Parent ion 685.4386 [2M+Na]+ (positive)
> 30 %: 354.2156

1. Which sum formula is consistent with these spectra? C19H29N3O2
2. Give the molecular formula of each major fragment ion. 354.2156 C19H29N3NaO2+
3. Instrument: Bruker timsTOF Pro 2
4. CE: stepped 20/40/60 eV
5. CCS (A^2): 261.3
